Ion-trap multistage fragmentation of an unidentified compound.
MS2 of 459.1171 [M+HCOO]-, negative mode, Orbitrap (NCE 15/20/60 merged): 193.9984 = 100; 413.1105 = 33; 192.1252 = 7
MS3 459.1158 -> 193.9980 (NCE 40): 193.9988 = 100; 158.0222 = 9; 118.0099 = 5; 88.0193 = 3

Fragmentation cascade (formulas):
C18H19ClF3N6O3- -(C11H15N5O3)-> C7H4ClF3N-
Formula	C17H18ClF3N6O
Smiles	c1(NC(=O)Nc2ccc(Cl)c(C(F)(F)F)c2)cnc(N2CCN(C)CC2)nc1
